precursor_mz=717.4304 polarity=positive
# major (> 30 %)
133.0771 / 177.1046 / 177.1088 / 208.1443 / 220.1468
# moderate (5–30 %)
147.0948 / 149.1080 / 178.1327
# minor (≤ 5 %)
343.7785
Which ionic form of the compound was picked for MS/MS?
[2M+H]+
What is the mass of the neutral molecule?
358.2117
Which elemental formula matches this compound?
C18H26N6O2
Formula, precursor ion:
C36H53N12O4+
Peak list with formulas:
208.1443 C11H18N3O+, 178.1327 C10H16N3+, 149.1080 C9H13N2+, 133.0771 C8H9N2+
Structure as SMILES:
CCN1C(=O)CCC(CNC(=O)c2n[nH]c(C)c2C)C1c1cnn(C)c1
Which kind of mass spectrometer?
Bruker timsTOF Pro 2
Collision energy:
60 eV
Collision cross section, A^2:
277.7
